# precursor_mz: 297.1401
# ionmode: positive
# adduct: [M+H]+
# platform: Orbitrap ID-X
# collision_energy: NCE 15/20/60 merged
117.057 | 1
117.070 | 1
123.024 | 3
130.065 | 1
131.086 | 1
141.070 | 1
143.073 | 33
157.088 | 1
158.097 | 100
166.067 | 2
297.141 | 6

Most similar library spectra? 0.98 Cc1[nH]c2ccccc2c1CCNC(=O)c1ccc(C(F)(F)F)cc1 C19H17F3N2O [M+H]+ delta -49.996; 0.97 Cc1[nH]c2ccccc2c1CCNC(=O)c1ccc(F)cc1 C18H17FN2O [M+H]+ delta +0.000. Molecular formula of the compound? C18H17FN2O. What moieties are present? amide; benzene ring; indole; aryl fluoride. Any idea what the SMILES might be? Cc1[nH]c2ccccc2c1CCNC(=O)c1ccccc1F.
